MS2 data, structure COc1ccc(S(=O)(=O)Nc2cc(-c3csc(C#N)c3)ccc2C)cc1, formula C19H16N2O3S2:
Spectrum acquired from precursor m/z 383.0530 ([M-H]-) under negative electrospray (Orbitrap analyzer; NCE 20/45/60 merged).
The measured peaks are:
63.9620 : 12 = O2S-
92.0263 : 3 = C6H4O-
108.0212 : 17
155.9882 : 8 = C6H4O3S-
171.0117 : 44 = C7H7O3S-
199.0329 : 3 = C11H7N2S-
227.0277 : 2
250.0323 : 4
262.0320 : 3
289.0431 : 4
304.0665 : 5
383.0515 : 100 = C19H15N2O3S2-
